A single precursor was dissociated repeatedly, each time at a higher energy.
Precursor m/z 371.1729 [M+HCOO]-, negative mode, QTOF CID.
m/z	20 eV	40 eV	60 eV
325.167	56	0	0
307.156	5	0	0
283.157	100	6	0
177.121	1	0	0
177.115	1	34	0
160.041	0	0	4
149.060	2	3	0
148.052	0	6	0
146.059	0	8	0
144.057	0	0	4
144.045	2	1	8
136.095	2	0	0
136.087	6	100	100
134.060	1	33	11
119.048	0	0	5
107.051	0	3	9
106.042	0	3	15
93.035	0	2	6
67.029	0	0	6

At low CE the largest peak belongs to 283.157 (C16H19N4O-); by high CE, 136.087 (C7H10N3-) is largest.
{"fragments": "325.167 C18H21N4O2-, 283.157 C16H19N4O-, 177.115 C9H13N4-, 136.087 C7H10N3-, 134.060 C8H8NO-, 106.042 C5H4N3-", "formula": "C18H22N4O2", "smiles": "CC(C)c1nccc(NCCN2Cc3ccccc3OCC2=O)n1", "name": "4-(2-{[2-(propan-2-yl)pyrimidin-4-yl]amino}ethyl)-2,3,4,5-tetrahydro-1,4-benzoxazepin-3-one"}
